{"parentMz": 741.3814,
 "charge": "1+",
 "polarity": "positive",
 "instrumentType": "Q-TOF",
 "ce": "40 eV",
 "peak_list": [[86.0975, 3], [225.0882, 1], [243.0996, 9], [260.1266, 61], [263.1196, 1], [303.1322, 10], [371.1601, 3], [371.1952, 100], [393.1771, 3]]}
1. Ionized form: [2M+H]+
2. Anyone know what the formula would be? C19H25F3N2O2
3. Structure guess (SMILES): C1COCCC1(CNC(=O)NC(C)C1CC1)c1cccc(C(F)(F)F)c1
